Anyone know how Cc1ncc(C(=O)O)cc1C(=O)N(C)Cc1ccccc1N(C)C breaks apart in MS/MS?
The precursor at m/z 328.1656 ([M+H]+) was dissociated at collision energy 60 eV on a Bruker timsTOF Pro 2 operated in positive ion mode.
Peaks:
Big peaks (>30%): 91.055 [C7H7+] 118.066 [C8H8N+] 134.097 [C9H12N+]
Mid-size peaks (5-30%): 106.066 [C7H8N+] 108.045 [C6H6NO+] 136.040 [C7H6NO2+]
Small peaks (<5%): 65.039 77.039 [C6H5+] 80.050 [C5H6N+] 92.050 [C6H6N+] 105.070 [C8H9+] 117.058 [C8H7N+]
